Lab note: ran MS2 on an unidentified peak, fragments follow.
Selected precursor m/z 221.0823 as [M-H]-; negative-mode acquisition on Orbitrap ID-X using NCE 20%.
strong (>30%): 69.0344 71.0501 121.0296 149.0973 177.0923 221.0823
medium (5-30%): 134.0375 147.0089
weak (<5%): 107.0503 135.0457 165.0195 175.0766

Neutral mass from [M-H]-: 221.0823 + 1.0073 = 222.0896 Da.
Got 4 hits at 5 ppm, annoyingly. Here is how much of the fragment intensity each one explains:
C12H14O4 +1.7 ppm, 99%
C10H16F2OS +2.6 ppm, 67%
C9H15FO5 -3.5 ppm, 51%
The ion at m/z 121.0296 discriminates the candidates: C12H14O4 gives C7H5O2-, while C10H16F2OS offers no subformula.
Top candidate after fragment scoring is C12H14O4 at +1.7 ppm with RDBE 6.
The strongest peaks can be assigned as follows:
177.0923 C11H13O2-, loss of carbon dioxide (CO2)
149.0973 C10H13O-, loss of C2O3
147.0089 C8H3O3-, loss of C4H10O
134.0375 C8H6O2-, loss of C4H7O2
121.0296 C7H5O2-, loss of C5H8O2
71.0501 C4H7O-, loss of C8H6O3
69.0344 C4H5O-, loss of C8H8O3
State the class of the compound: Benzenoids / Benzene and substituted derivatives
Which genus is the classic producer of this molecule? Oecophylla
The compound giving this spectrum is Monobutyl phthalate, C12H14O4, SMILES CCCCOC(=O)c1ccccc1C(=O)O.
